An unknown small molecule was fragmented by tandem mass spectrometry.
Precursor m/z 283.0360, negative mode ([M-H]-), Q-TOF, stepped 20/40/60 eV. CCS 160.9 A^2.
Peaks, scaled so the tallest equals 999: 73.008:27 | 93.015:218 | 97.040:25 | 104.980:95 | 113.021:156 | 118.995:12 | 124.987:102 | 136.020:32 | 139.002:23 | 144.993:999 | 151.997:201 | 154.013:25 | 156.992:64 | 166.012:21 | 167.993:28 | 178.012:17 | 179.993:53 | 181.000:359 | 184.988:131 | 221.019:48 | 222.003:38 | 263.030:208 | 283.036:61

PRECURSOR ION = C12H9F2N2O2S-
FORMULA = C12H10F2N2O2S
RDBE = 8
SMILES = Fc1ccc(SCC(=O)Nc2cc(C)no2)c(F)c1
